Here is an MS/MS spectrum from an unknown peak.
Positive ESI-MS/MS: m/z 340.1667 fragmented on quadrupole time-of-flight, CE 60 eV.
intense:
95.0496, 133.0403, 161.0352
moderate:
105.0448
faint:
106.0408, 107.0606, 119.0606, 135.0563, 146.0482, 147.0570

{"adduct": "[M+H]+", "neutral_mass": "339.1583", "precursor_ion": "C19H22N3O3+", "fragments": "161.0352 C8H5N2O2+, 133.0403 C7H5N2O+, 95.0496 C6H7O+", "formula": "C19H21N3O3", "rdbe": "11", "groups": "amide, benzene ring, furan, imidazole", "smiles": "Cc1ccc(CN(C)C(=O)c2ccc3c(c2)[nH]c(=O)n3CC2CC2)o1"}
